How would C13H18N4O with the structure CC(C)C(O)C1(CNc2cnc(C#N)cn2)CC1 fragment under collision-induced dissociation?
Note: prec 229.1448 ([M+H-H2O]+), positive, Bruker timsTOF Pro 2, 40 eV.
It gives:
DOMINANT: 133.051 [C6H5N4+]	106.040 [C5H4N3+]	104.025 [C5H2N3+]
INTERMEDIATE: 173.082 [C9H9N4+]	159.067 [C8H7N4+]	132.056	109.102 [C8H13+]	81.070 [C6H9+]	79.055 [C6H7+]	79.029 [C4H3N2+]	77.014 [C4HN2+]	67.055 [C5H7+]
